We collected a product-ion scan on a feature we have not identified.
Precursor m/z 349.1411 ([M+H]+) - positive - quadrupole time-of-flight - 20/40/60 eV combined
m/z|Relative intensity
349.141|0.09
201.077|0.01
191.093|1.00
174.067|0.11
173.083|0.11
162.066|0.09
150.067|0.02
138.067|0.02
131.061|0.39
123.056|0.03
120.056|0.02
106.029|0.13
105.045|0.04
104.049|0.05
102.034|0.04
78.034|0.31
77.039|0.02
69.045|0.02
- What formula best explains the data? C18H16N6O2
- Suggested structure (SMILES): N#Cc1ccc(NCC(=O)NCCc2noc(-c3ccccn3)n2)cc1
- Compound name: 2-[(4-cyanophenyl)amino]-N-{2-[5-(pyridin-2-yl)-1,2,4-oxadiazol-3-yl]ethyl}acetamide
